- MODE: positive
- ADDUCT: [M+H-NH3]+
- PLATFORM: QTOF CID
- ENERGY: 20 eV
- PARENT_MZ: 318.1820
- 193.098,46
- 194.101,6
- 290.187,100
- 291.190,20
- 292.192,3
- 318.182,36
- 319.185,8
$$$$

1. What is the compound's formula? C17H26N4O3
2. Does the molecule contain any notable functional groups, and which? amide; pyrazole
3. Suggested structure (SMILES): CC1Cc2c(C(=O)N(C)C3(C(N)=O)CCCC3)nn(C)c2C(C)O1
